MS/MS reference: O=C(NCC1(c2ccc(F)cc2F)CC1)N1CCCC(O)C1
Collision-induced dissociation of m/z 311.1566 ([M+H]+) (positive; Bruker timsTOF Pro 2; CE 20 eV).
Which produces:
<mz>84.081 102.092 110.060 128.071 145.098 167.067 184.094 293.148 311.157</mz>
<intensity>46 65 3 80 5 4 51 3 100</intensity>
<ion>"C5H10N+" "C5H12NO+" "C6H8NO+" "C6H10NO2+" "C6H13N2O2+" "C10H9F2+" "C10H12F2N+" "C16H19F2N2O+" "C16H21F2N2O2+"</ion>
Ion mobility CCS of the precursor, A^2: 168.0
